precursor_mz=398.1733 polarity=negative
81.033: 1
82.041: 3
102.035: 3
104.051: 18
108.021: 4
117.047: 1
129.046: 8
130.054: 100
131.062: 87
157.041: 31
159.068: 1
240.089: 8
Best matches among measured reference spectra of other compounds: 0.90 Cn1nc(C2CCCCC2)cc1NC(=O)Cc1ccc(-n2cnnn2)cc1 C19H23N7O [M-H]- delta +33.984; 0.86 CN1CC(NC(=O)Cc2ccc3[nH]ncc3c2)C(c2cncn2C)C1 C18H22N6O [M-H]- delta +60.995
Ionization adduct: [M-H]-
Neutral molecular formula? C22H21N7O
Annotated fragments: 108.021 C4H2N3O-; 104.051 C7H6N-
Identify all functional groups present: amide; benzene ring; pyrazole
Name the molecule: N-[1-(1,2,3,4-tetrahydronaphthalen-1-yl)-1H-pyrazol-5-yl]-2-[4-(1H-1,2,3,4-tetrazol-1-yl)phenyl]acetamide
Best-matching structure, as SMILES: O=C(Cc1ccc(-n2cnnn2)cc1)Nc1ccnn1C1CCCc2ccccc21
MS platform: Bruker timsTOF Pro 2
CE: 40 eV
Collision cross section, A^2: 195.6
